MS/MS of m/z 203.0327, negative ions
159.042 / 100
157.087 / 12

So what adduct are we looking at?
[M-H]-
Neutral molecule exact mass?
204.0398
Anyone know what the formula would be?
C9H7F3O2
Note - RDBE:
5
Write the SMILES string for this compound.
O=C(O)Cc1ccc(C(F)(F)F)cc1
Which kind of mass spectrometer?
Orbitrap ID-X
Collision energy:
NCE 15%
